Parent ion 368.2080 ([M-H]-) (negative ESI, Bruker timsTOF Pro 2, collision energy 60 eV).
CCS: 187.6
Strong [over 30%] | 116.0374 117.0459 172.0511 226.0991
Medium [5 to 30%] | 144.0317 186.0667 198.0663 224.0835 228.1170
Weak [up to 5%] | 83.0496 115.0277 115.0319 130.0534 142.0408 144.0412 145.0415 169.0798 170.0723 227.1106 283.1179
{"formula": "C20H27N5O2", "smiles": "CN1CCCC1CNC(=O)C1CCCN(C(=O)c2ccc3[nH]ncc3c2)C1"}
